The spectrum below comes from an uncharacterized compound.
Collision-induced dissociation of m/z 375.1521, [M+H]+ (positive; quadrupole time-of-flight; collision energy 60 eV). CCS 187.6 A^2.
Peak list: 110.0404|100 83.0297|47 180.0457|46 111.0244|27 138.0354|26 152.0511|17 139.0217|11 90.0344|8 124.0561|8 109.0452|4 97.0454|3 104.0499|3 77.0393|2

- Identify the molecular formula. C20H20F2N2O3
- Give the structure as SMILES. CC(=O)Nc1ccc(F)c(C(=O)N2CCC(O)(Cc3ccc(F)cc3)C2)c1
- Name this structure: N-(4-fluoro-3-{3-[(4-fluorophenyl)methyl]-3-hydroxypyrrolidine-1-carbonyl}phenyl)acetamide
